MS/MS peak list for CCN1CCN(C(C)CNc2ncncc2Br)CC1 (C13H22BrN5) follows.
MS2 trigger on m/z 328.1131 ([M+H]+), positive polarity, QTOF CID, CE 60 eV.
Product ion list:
84.081 467
97.076 233
98.097 169
129.929 184
134.072 205
173.967 650
185.967 488
213.997 999
Ion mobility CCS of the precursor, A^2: 165.8
